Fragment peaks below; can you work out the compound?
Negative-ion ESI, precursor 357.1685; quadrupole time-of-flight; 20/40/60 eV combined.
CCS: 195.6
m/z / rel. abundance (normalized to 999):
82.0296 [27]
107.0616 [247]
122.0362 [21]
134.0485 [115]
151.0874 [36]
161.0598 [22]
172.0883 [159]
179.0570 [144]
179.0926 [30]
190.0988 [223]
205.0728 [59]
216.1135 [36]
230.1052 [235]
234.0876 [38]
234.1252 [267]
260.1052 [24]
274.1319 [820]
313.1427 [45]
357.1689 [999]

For [M-H]- the neutral molecule weighs 357.1685 + 1.0073 = 358.1758.
63 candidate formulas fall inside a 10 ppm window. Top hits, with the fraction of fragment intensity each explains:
C17H22N6O3 +1.2 ppm, 100%
C17H30N2O2S2 +2.5 ppm, 100%
C15H27N4O4P -3.4 ppm, 100%
C11H23N10O2P +4.1 ppm, 100%
Tied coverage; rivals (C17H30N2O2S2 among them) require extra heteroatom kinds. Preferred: C17H22N6O3, +1.2 ppm, RDBE 10.
Fragment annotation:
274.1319 C13H16N5O2-, loss of C4H5NO
234.1252 C12H16N3O2-, loss of C5H5N3O
230.1052 C11H12N5O-, loss of C6H9NO2
190.0988 C10H12N3O-, loss of C7H9N3O2
107.0616 C6H7N2-, loss of C11H14N4O3
Possible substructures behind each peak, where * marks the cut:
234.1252 *CCN(C*)C(=O)c1n[nH]c2c1CC(C)OC2C
What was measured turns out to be CC1Cc2c(C(=O)N3CCN(c4cnn(C)c4)C(=O)C3)n[nH]c2C(C)O1, i.e. C17H22N6O3.
